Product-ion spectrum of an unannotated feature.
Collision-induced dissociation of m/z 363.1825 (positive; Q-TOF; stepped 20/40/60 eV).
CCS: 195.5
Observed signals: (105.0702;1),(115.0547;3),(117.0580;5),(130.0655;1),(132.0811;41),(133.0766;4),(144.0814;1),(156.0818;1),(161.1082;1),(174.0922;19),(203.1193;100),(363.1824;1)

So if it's [M+H]+, the molecule itself is 363.1825 - 1.0073 = 362.1752 Da.
Accurate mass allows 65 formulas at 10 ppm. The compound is C21H22N4O2 (+2.6 ppm, 13 rings plus double bonds).
Proposed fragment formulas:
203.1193 C12H15N2O+, loss of C9H8N2O
174.0922 C11H12NO+, loss of C10H11N3O
133.0766 C8H9N2+, loss of C13H14N2O2
132.0811 C9H10N+, loss of C12H13N3O2
117.0580 C8H7N+, loss of C13H16N3O2
115.0547 C9H7+, loss of C12H16N4O2
Fragment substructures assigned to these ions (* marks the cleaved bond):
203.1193 *CN1CCc2c(cccc2NC(C)=O)C1
174.0922 *CCc1c(C*)cccc1NC(C)=O
132.0811 *c1cccc2c1CCN(*)C2
Note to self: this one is CC(=O)Nc1cccc2c1CCN(Cc1nc(-c3cccc(C)c3)no1)C2, C21H22N4O2.
